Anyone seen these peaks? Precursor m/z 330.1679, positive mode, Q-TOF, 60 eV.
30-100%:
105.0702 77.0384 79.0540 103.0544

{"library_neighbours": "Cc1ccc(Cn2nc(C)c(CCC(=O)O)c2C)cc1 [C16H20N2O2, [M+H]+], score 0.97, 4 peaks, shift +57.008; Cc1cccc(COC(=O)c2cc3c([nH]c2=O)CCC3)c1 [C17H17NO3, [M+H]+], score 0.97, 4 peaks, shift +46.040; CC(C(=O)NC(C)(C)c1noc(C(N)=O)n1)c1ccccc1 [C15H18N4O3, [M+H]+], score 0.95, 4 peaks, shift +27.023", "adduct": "[M+H]+", "neutral_mass": "329.1603", "formula": "C17H22F3NO2", "precursor_ion": "C17H23F3NO2+", "fragments": "105.0702 C8H9+; 79.0540 C6H7+; 77.0384 C6H5+", "diagnostic_ions": "77.0384 = phenyl", "smiles": "O=C(COCCc1ccccc1)NC1CCC(C(F)(F)F)CC1"}
